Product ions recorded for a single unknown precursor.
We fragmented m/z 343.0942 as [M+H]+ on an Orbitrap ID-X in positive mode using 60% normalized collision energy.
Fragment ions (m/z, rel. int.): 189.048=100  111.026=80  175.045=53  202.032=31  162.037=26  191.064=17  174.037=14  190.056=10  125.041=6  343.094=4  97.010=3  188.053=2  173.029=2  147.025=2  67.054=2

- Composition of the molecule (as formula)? C18H18N2OS2
- What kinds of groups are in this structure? amide, pyridine, thiophene
- Which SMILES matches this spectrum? c1(CNC(=O)CCc2sccc2C)ccnc(-c2ccsc2)c1
